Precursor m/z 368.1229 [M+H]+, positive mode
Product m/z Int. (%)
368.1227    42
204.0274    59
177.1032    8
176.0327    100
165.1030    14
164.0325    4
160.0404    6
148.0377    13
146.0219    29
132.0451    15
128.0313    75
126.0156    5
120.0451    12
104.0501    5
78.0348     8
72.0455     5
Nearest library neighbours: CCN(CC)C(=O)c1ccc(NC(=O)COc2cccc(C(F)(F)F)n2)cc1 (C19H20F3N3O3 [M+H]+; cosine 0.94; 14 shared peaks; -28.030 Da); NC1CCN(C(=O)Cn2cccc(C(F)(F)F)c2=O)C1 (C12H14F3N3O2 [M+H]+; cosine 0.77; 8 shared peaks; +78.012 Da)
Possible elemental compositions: C8H18F4N7O3P (+3.1 ppm), C17H16F3N3O3 (+3.4 ppm), C15H24F2NO3PS (-7.2 ppm), C15H16ClF2N7 (+8.8 ppm), C14H25NO6S2 (+9.0 ppm); 105 CHNOPSFCl formulas within 10 ppm
Which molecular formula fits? C17H16F3N3O3
Top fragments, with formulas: 204.0274 C8H5F3NO2+; 176.0327 C7H5F3NO+; 164.0325 C6H5F3NO+; 148.0377 C6H5F3N+; 146.0219 C6H3F3N+; 72.0455 C3H6NO+
Structure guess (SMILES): CN(C)C(=O)c1ccc(NC(=O)COc2cccc(C(F)(F)F)n2)cc1
Instrument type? Bruker timsTOF Pro 2
Energy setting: 20/40/60 eV combined
CCS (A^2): 185.5
